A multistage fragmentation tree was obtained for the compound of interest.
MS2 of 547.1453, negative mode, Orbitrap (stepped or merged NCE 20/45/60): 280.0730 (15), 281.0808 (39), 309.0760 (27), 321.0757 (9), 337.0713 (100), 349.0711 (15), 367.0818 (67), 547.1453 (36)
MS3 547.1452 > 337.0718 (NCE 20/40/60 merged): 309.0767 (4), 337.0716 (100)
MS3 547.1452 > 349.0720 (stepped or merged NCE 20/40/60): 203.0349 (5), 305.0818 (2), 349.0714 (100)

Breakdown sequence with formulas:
C26H27O13- -(C7H14O7)-> C19H13O6-
C26H27O13- -(C6H14O7)-> C20H13O6-
Which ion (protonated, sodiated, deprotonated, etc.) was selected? [M-H]-. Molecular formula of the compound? C26H28O13. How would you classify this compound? Phenylpropanoids and polyketides > Flavonoids. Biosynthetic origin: Shikimates and Phenylpropanoids; Flavonoids; Flavones. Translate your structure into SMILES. O=c1cc(-c2ccccc2)oc2c(C3OC(CO)C(O)C(O)C3O)c(O)c(C3OCC(O)C(O)C3O)c(O)c12. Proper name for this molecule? Chrysin 6-C-arabinoside 8-C-glucoside.
